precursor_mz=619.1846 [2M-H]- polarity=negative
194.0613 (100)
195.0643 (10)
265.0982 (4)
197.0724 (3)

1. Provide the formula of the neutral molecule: C17H14N2O4
2. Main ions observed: 265.0982 C16H13N2O2-, 194.0613 C13H8NO-
3. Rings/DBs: 12
4. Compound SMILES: CC(NC(=O)c1cc(-c2ccco2)nc2ccccc12)C(=O)O
5. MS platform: Bruker timsTOF Pro 2
6. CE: 60 eV
7. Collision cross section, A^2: 239.9
